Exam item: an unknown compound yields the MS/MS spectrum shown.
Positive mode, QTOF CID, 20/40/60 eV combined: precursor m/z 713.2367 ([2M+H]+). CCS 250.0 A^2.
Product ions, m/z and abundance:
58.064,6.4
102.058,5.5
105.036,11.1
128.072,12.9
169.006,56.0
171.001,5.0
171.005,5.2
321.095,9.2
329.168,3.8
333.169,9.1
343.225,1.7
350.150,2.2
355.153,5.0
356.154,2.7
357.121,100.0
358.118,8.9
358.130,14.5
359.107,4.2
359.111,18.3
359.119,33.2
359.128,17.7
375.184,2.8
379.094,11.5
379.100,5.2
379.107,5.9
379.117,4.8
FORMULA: C16H21ClN2O5
SMILES: COc1cccc(Cl)c1C(=O)N1CCOC(CN(C)CC(=O)O)C1
